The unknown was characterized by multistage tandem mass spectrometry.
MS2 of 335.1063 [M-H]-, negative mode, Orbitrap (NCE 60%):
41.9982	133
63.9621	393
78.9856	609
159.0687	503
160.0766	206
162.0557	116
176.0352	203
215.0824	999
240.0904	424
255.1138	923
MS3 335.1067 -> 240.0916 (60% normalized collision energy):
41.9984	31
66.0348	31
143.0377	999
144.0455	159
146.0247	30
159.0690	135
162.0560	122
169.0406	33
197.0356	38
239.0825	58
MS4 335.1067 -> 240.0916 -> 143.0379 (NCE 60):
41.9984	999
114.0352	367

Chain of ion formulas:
C16H19N2O4S- -(C2H7O2S)-> C14H12N2O2- -(C5H7NO)-> C9H5NO-
- Chemical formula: C16H20N2O4S
- In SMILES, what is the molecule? CC1(C)C(=O)Nc2ccc(C(=O)N3CCC(S(C)(=O)=O)C3)cc21
- Proper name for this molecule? 5-(3-methanesulfonylpyrrolidine-1-carbonyl)-3,3-dimethyl-2,3-dihydro-1H-indol-2-one
